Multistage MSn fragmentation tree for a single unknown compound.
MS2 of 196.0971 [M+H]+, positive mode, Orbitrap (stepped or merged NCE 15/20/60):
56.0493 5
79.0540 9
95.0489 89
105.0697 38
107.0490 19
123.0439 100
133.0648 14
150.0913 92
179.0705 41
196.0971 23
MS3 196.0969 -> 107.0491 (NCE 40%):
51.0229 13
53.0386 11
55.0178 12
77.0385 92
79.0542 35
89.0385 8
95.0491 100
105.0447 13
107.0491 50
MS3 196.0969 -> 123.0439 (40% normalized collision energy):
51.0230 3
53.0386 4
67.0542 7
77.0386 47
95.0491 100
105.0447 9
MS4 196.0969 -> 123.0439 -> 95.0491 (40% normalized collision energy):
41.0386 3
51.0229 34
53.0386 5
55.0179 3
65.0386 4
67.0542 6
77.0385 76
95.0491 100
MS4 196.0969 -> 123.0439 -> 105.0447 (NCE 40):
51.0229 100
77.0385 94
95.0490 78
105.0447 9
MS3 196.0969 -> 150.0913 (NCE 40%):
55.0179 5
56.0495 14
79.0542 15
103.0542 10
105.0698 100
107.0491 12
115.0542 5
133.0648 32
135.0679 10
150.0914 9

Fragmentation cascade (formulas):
C10H14NO3+ -(C3H7NO2)-> C7H7O+
C10H14NO3+ -(CH2O2)-> C9H12NO+
1. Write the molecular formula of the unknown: C10H13NO3
2. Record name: Metyrosine
3. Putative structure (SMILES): CC(N)(Cc1ccc(O)cc1)C(=O)O
